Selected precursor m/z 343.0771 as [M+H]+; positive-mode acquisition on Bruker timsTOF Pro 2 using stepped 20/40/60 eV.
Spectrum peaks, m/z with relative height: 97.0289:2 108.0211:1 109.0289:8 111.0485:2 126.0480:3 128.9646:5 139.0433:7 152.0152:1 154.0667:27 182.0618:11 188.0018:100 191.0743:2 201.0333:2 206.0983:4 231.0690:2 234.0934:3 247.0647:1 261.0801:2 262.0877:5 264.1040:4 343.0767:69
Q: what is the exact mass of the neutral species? 342.0686
Which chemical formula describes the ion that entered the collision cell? C14H16FN2O5S+
Key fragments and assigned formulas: 264.1040 C14H15FNO3+; 262.0877 C14H13FNO3+; 206.0983 C12H13FNO+; 188.0018 C6H6NO4S+; 182.0618 C9H9FNO2+; 154.0667 C8H9FNO+; 128.9646 C4HO3S+; 109.0289 C6H5O2+
Calculated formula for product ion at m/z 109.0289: C6H5O2+
The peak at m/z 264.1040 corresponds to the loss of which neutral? HNO2S
What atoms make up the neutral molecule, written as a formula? C14H15FN2O5S
Total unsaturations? 8
Groups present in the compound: amide; methoxy; sulfonamide; benzene ring; furan; aryl fluoride
Elucidated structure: COc1ccc(N(C)C(=O)c2cc(S(N)(=O)=O)oc2C)cc1F
